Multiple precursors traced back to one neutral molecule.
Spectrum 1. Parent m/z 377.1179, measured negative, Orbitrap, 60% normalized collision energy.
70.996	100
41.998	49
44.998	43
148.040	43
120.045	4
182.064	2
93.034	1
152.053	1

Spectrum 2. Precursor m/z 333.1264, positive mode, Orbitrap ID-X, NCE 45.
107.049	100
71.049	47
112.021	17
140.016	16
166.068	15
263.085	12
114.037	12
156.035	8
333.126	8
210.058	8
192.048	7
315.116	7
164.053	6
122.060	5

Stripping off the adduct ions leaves 332.1197 from 377.1179 as [M+HCOO]-; 332.1191 from 333.1264 as [M+H]+.
Give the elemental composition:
C17H20N2O3S
What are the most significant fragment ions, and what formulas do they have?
from the [M+HCOO]- precursor, 148.040 C8H6NO2-, 120.045 C7H6NO-, 41.998 CNO-
Structural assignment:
Cc1nc(C2CCCOC2)sc1C(=O)NCc1cccc(O)c1
